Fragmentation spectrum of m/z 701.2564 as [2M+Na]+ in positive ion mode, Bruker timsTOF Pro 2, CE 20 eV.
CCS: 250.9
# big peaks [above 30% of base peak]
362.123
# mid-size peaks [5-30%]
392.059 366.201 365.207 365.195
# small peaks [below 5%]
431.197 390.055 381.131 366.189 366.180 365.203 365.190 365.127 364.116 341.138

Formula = C17H17N5O3
Precursor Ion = C34H34N10NaO6+
Rdbe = 12
